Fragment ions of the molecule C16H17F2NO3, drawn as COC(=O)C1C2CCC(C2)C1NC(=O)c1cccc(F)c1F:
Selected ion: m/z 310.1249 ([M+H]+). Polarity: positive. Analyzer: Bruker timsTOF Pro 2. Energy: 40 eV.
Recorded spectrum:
65.0401 24
67.0554 24 C5H7+
91.0528 39 C7H7+
91.0551 22
93.0335 404 C6H5O+
93.0685 41 C7H9+
93.0712 24
95.0391 22
121.0651 999 C8H9O+
122.0728 29 C8H10O+
141.0145 352 C7H3F2O+
